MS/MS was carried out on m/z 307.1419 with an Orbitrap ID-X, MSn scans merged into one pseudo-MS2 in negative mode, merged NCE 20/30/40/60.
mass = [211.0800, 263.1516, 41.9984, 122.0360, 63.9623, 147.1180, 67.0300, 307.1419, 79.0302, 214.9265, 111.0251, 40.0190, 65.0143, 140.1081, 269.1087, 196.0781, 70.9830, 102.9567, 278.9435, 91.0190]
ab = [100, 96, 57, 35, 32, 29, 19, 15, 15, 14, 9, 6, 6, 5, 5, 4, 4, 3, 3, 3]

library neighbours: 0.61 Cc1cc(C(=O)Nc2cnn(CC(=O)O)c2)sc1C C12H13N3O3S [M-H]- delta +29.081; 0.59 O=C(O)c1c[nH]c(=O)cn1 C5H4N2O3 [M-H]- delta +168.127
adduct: [M-H]-
neutral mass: 308.1485
formula: C14H20N4O4
precursor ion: C14H19N4O4-
neutral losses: CO2 (carbon dioxide) to 263.1516
smiles: N(CC1(C(=O)N(C)C)CCCC1)C(=O)c1cc(C(=O)O)[nH]n1
